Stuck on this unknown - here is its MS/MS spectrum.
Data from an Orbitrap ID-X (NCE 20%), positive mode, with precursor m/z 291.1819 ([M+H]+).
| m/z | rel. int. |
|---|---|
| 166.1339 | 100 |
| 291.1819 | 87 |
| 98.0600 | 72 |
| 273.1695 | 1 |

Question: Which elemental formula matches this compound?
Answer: C15H22N4O2
Question: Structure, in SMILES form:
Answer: Cc1cc(C2CCCN(C(=O)C3CCC(=O)N3C)C2)n[nH]1
